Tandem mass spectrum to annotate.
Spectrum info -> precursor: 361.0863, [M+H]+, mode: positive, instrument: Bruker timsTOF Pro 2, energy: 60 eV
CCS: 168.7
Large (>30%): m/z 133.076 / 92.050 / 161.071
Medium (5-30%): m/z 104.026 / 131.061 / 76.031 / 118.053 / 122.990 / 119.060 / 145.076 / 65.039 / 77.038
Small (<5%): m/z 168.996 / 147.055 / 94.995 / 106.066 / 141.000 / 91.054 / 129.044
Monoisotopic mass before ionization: 360.0780
Calculated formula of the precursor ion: C17H17N2O5S+
Formula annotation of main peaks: 161.071 C9H9N2O+, 133.076 C8H9N2+, 131.061 C8H7N2+, 104.026 C7H4O+, 92.050 C6H6N+
Fragment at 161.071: C9H9N2O+
Which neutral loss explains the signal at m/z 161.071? C8H8O4S
Which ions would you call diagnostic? 77.038 = phenyl
Molecular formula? C17H16N2O5S
Double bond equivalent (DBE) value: 11
Functional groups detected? ester; lactam; methoxy; aniline nitrogen; sulfonamide; benzene ring
Assigned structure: COC(=O)c1cccc(S(=O)(=O)N2CC(=O)N(C)c3ccccc32)c1
Name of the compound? methyl 3-[(4-methyl-3-oxo-1,2,3,4-tetrahydroquinoxalin-1-yl)sulfonyl]benzoate
